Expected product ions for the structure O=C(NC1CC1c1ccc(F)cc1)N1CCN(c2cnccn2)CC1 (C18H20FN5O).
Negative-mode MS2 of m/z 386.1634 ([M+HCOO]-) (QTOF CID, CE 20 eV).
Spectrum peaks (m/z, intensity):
major (over 30%): 163.0986 [C8H11N4-],176.0513 [C10H7FNO-],340.1581 [C18H19FN5O-]
moderate (5 to 30%): 150.0719 [C9H9FN-]
minor (up to 5%): 94.0412 [C4H4N3-],228.0944 [C13H11FN3-],355.1673
